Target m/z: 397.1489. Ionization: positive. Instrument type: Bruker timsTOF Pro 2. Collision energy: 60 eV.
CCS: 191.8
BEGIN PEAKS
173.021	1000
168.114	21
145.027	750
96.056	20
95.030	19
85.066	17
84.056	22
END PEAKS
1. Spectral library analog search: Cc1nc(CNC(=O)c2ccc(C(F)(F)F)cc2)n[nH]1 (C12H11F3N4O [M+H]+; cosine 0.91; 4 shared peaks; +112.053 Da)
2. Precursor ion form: [M+H]+
3. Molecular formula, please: C18H19F3N4O3
4. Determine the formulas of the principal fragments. 173.021 C8H4F3O+; 145.027 C7H4F3+
5. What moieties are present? amide; benzene ring; pyrazole; trifluoromethyl
6. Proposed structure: O=C(CNC(=O)c1ccccc1C(F)(F)F)Nc1cnn(CC2CCCO2)c1
